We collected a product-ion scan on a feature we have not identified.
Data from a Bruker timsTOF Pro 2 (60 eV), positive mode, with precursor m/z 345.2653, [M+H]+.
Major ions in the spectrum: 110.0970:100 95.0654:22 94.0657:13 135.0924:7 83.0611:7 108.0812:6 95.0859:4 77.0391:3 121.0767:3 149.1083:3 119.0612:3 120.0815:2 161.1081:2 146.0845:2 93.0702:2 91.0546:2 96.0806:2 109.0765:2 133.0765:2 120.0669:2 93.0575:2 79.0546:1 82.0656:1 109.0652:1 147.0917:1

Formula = C20H32N4O
Smiles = CN(CC1CCCN(C)C1c1cncn1C)C(=O)C(C1CC1)C1CC1
